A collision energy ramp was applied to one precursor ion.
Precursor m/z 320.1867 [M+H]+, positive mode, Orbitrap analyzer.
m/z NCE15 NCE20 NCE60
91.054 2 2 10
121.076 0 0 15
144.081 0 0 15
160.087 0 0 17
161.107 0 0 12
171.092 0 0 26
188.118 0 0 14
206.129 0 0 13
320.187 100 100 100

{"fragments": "91.054 C7H7+", "formula": "C19H21N5", "smiles": "Cc1ccc(-c2nc3nc4c(c(N5CCCC5)n3n2)CCC4)cc1"}
